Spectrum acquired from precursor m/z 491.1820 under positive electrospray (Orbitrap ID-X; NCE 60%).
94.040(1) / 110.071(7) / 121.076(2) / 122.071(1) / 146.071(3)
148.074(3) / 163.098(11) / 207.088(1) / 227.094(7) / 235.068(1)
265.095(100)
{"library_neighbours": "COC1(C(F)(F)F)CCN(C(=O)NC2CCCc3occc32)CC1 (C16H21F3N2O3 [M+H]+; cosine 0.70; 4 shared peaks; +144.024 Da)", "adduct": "[M+H]+", "neutral_mass": "490.1740", "candidate_formulas": "C18H28F2N8O2S2 (+0.5 ppm), C19H28ClFN6O6 (+0.9 ppm), C23H22F4N6O2 (+1.4 ppm), C17H28Cl2N10O3 (+5.0 ppm); 179 CHNOPSFCl formulas within 5 ppm", "formula": "C23H22F4N6O2", "precursor_ion": "C23H23F4N6O2+", "fragments": "265.095 C14H12F3N2+; 227.094 C9H12FN4O2+; 163.098 C8H11N4+", "rdbe": "14", "groups": "carbamate; pyridine; pyrimidine; trifluoromethyl", "smiles": "Cc1cc(C(C)Nc2nccc(N3C(=O)OCC3C(C)F)n2)ncc1-c1ccnc(C(F)(F)F)c1"}
